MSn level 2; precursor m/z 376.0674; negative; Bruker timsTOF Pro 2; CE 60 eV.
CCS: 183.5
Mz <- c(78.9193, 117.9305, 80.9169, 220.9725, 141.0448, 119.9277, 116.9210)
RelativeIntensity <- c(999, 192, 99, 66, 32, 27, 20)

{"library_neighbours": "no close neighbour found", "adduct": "[M-H]-", "neutral_mass": "377.0739", "formula": "C17H20BrN3O2", "fragments": "220.9725 C9H6BrN2-; 141.0448 C9H5N2-; 78.9193 Br-", "diagnostic_ions": "78.9193 = bromide", "smiles": "CCN(CC1CCOC1)C(=O)c1[nH]nc(-c2ccccc2)c1Br"}
